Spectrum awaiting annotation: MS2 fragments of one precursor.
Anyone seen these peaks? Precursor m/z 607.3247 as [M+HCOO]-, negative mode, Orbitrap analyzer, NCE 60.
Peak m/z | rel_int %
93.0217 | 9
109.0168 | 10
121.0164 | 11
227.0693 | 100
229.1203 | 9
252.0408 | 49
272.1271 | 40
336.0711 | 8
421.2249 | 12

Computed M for [M+HCOO]-: 607.3247 - 44.9982 = 562.3265
5 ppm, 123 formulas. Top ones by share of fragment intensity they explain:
C29H44F2N6OS -0.1 ppm, 97%
C27H47FN2O9 -0.1 ppm, 97%
C31H50N2O3S2 +0.4 ppm, 97%
C31H42N6O4 -0.5 ppm, 97%
C25H43N10O3P +1.4 ppm, 97%
Parsimony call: C31H42N6O4 (-0.5 ppm, RDBE 14) beats C27H47FN2O9, which covers the fragments equally but needs more heteroatom kinds.
My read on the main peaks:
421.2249 C24H29N4O3-, loss of C8H14N2O3
252.0408 C13H6N3O3-, loss of C19H37N3O3
For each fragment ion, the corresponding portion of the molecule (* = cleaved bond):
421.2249 *C(=O)Nc1ccc(NC(=O)c2ccc(OC3CC(C)(C)N(CC)C(C)(C)C3)cn2)cc1
252.0408 *Oc1ccc(C(=O)Nc2ccc(NC(*)=O)cc2)nc1
ID: CCN1C(C)(C)CC(Oc2ccc(C(=O)Nc3ccc(NC(=O)Nc4cc(C(C)(C)C)on4)cc3)nc2)CC1(C)C  FORMULA: C31H42N6O4
